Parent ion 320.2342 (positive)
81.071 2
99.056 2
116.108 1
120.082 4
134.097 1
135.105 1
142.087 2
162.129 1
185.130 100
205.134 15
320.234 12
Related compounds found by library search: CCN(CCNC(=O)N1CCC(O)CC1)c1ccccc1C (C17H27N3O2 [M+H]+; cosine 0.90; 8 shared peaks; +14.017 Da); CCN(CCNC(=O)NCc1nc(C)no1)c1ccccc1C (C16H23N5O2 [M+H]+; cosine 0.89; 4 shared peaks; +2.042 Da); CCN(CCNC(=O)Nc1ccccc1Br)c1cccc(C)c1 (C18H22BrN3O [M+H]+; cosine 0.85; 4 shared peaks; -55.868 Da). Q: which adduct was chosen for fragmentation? [M+H]+. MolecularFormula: C18H29N3O2. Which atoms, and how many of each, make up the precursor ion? C18H30N3O2+. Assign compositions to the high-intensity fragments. 205.134 C12H17N2O+, 185.130 C9H17N2O2+, 120.082 C8H10N+. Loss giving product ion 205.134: C6H13NO. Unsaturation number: 6. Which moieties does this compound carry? alcohol, aniline nitrogen, urea, benzene ring, pyrrolidine. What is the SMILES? c1ccc(N(CC)CCNC(=O)N2CC(C)C(CO)C2)c(C)c1. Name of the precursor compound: (3S,4S)-N-{2-[ethyl(2-methylphenyl)amino]ethyl}-3-(hydroxymethyl)-4-methylpyrrolidine-1-carboxamide. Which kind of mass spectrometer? Bruker timsTOF Pro 2. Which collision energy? stepped 20/40/60 eV. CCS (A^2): 180.8.
